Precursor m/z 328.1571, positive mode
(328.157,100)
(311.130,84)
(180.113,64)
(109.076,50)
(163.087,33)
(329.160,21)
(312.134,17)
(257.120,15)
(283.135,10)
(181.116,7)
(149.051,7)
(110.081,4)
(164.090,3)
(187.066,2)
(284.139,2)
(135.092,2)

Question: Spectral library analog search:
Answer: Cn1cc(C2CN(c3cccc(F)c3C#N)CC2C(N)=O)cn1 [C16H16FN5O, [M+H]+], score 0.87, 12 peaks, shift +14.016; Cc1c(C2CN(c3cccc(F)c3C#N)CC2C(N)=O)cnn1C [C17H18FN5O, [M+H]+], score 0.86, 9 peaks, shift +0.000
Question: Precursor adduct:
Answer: [M+H]+
Question: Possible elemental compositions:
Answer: C9H20ClF2N9 (0.0 ppm), C17H18FN5O (+0.9 ppm), C16H22FNO5 (+5.0 ppm), C9H19F2N7O4 (+9.7 ppm); 36 CHNOPSFCl formulas within 10 ppm
Question: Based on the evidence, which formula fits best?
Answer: C17H18FN5O
Question: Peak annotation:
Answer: 311.130 C17H16FN4O+, 180.113 C9H14N3O+, 109.076 C6H9N2+
Question: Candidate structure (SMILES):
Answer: Cc1c(C2CN(c3ccc(F)cc3C#N)CC2C(N)=O)cnn1C
Question: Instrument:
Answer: Bruker timsTOF Pro 2
Question: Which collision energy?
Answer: 20 eV
Question: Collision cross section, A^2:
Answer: 253.6
